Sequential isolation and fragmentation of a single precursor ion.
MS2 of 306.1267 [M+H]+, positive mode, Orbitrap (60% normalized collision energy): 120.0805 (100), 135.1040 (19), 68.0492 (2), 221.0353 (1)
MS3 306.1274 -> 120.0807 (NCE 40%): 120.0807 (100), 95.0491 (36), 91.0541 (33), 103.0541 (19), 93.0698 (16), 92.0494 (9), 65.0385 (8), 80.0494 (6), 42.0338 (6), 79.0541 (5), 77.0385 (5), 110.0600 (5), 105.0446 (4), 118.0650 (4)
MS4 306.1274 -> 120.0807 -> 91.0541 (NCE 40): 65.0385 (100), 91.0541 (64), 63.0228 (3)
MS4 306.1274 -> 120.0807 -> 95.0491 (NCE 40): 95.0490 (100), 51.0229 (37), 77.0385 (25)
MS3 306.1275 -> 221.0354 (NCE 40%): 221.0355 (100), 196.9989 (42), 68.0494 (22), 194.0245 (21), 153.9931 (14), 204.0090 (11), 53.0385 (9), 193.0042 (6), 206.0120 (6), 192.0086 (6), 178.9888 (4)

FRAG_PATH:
C15H20N3O2S+ -(C7H10N2O2S)-> C8H10N+ -(CH3N)-> C7H7+
What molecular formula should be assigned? C15H19N3O2S. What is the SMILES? CCc1cccc(C)c1NS(=O)(=O)c1cnc2n1CCC2. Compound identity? N-(2-ethyl-6-methylphenyl)-5H,6H,7H-pyrrolo[1,2-a]imidazole-3-sulfonamide.
